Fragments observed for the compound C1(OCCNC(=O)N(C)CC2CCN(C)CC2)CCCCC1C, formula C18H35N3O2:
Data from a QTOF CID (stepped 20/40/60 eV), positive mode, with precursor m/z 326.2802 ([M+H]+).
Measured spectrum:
110.097 = 39 (C7H12N+); 112.113 = 999 (C7H14N+); 143.155 = 176 (C8H19N2+); 169.134 = 21 (C9H17N2O+); 230.187 = 165 (C11H24N3O2+); 326.281 = 962 (C18H36N3O2+)
CCS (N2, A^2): 186.9
